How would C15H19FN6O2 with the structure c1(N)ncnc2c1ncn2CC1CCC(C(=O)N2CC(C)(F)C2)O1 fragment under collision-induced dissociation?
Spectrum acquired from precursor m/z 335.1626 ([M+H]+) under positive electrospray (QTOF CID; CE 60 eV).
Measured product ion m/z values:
83.050 = 45
90.072 = 30
116.052 = 26
119.036 = 43
136.062 = 100
147.067 = 21
148.063 = 28
174.078 = 70
CCS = 179.6
